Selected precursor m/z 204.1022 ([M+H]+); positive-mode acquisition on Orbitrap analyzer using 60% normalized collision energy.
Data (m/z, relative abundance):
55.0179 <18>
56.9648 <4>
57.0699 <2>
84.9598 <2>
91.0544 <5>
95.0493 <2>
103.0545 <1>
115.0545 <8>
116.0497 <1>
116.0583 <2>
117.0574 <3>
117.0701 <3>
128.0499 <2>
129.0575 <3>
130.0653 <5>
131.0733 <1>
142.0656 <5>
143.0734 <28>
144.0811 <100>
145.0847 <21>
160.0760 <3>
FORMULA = C12H13NO2
SMILES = Cc1ccc2c(CCC(=O)O)c[nH]c2c1
